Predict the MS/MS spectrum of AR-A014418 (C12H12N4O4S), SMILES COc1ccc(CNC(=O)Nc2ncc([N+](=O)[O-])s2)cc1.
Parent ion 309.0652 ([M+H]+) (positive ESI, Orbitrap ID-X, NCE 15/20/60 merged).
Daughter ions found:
121.0647;100
91.0541;7
95.0491;6
78.0463;5
248.9702;2
